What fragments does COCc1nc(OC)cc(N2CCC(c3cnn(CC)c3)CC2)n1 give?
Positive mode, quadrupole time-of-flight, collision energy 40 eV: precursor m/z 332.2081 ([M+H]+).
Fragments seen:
over 30%: 123.092 [C7H11N2+], 135.092 [C8H11N2+], 178.098 [C9H12N3O+], 246.136 [C12H16N5O+], 300.183 [C16H22N5O+], 332.209 [C17H26N5O2+] | 5 to 30%: 123.056 [C6H7N2O+], 152.083 [C7H10N3O+]
